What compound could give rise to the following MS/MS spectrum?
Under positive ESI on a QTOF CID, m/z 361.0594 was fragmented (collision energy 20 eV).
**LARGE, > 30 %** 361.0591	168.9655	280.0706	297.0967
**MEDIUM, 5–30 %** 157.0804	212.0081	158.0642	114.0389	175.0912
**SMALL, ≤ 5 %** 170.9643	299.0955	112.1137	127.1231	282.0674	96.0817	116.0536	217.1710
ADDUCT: [M+H]+
FORMULA: C14H21BrN2O2S
SMILES: Brc1ccc(CS(=O)(=O)N2CCCC(C(C)N)C2)cc1
